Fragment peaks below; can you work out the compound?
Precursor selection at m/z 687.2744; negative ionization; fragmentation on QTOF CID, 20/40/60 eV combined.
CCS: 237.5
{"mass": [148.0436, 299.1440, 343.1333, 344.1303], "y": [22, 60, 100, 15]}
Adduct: [2M-H]-
Formula: C15H24N2O5S
Smiles: O=C(O)C1(C(=O)N2CCCC(S(=O)(=O)NC3CCCC3)C2)CC1
